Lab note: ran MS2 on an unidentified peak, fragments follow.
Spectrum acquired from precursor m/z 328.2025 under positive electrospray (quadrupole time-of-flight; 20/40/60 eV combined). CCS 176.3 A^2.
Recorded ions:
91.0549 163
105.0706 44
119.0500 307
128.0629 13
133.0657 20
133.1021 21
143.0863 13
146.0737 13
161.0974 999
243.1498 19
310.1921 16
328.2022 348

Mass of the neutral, [M+H]+ basis: 328.2025 - 1.0073 = 327.1952 Da
Accurate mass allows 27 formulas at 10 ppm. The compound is C19H25N3O2 (+1.7 ppm, 9 rings plus double bonds).
Which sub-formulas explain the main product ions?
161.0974 C11H13O+, loss of C8H13N3O
119.0500 C8H7O+, loss of C11H19N3O
105.0706 C8H9+, loss of C11H17N3O2
91.0549 C7H7+, loss of C12H19N3O2; benzyl/tropylium
The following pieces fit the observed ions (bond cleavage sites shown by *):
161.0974 *Cc1cccc2c1OC(C)(C)C2
Formula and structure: C19H25N3O2; Cn1ccnc1C1OCCC1NCc1cccc2c1OC(C)(C)C2
